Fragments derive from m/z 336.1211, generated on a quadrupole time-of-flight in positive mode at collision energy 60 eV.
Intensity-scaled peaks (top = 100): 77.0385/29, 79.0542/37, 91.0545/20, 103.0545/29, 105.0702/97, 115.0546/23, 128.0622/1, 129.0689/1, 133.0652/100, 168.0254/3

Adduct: [M+H]+
Formula: C18H16F3NO2
Smiles: C1(CC(=O)Nc2ccccc2C(F)(F)F)OCCc2ccccc21
